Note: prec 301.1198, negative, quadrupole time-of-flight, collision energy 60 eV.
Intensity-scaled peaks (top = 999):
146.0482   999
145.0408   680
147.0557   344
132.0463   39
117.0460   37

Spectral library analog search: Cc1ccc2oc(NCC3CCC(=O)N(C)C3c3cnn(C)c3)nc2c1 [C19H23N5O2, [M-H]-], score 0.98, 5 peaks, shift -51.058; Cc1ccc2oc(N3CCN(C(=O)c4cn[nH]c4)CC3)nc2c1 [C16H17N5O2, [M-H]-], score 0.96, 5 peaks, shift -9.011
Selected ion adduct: [M-H]-
Exact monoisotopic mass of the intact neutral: 302.1267
Formula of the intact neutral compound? C16H18N2O4
Annotate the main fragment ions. 147.0557 C8H7N2O-, 146.0482 C8H6N2O-, 145.0408 C8H5N2O-, 132.0463 C8H6NO-, 117.0460 C7H5N2-
Q: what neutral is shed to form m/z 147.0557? C8H10O3
Functional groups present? carboxylic acid, benzene ring, pyrrolidine
Assigned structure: Cc1ccc2oc(N3CC4COCCC4(C(=O)O)C3)nc2c1
